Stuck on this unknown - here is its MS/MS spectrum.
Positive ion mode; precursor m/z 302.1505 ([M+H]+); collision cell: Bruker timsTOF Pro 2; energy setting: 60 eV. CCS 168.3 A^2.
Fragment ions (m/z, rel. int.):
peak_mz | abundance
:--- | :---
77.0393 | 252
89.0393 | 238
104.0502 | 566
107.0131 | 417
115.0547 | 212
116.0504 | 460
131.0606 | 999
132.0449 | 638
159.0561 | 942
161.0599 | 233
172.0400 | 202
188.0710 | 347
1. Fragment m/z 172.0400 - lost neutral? C6H14N2O
2. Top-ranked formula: C16H19N3O3
3. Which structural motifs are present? alcohol, tertiary amine, benzene ring, pyrrolidine, pyrazole
4. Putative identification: (3S)-1-{[3-(2,3-dihydro-1,4-benzodioxin-6-yl)-1H-pyrazol-4-yl]methyl}pyrrolidin-3-ol
5. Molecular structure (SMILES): n1[nH]cc(CN2CCC(O)C2)c1-c1ccc2c(c1)OCCO2
